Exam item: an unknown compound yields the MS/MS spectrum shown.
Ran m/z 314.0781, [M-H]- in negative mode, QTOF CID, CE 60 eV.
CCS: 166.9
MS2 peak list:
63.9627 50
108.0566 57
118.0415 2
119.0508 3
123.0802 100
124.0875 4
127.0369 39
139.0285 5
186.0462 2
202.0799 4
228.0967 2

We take [M-H]-, so the intact neutral weighs 314.0781 + 1.0073 = 315.0854 Da.
Of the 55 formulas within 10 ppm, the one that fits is C13H15F2N3O2S (+0.2 ppm, RDBE 7).
Candidate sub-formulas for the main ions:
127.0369 C7H5F2-, loss of C6H9N3O2S
124.0875 C6H10N3-, loss of C7H4F2O2S
108.0566 C5H6N3-, loss of C8H8F2O2S
63.9627 O2S-, loss of C13H14F2N3
Correct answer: n1[nH]c(NS(=O)(=O)Cc2ccc(F)cc2F)cc1C(C)C with formula C13H15F2N3O2S
